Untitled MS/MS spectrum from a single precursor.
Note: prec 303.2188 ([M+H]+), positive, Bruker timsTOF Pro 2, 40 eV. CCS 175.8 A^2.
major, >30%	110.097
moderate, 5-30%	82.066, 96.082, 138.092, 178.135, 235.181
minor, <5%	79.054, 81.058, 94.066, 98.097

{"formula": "C17H26N4O", "smiles": "CC(C)(C)c1cnc(CN2CCCCC2Cn2cccn2)o1"}
